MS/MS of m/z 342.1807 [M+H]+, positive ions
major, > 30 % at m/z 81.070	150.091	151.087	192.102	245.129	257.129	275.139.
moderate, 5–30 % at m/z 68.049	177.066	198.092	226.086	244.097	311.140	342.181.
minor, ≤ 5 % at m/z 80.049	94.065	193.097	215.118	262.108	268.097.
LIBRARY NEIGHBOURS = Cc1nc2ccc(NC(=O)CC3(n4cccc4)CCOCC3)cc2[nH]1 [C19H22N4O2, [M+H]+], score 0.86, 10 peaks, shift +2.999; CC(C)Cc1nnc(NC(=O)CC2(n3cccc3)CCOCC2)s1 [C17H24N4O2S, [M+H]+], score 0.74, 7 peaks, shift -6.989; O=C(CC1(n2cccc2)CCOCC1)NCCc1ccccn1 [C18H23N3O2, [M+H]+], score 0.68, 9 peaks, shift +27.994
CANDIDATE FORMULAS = C13H24N7O2P (+1.5 ppm), C19H23N3O3 (-1.5 ppm), C14H23F4N3O2 (+2.3 ppm), C11H25ClFN7O2 (-2.4 ppm), C14H32ClN3S2 (+2.4 ppm); 21 CHNOPSFCl formulas within 5 ppm
FORMULA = C19H23N3O3
FRAGMENTS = 275.139 C15H19N2O3+, 257.129 C15H17N2O2+, 245.129 C14H17N2O2+, 151.087 C8H11N2O+, 150.091 C9H12NO+
SMILES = CNC(=O)c1cccc(NC(=O)CC2(n3cccc3)CCOCC2)c1
NAME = N-methyl-3-({[4-(1H-pyrrol-1-yl)tetrahydro-2H-pyran-4-yl]acetyl}amino)benzamide
INSTRUMENT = Orbitrap ID-X
COLLISION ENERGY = 20% (normalized)
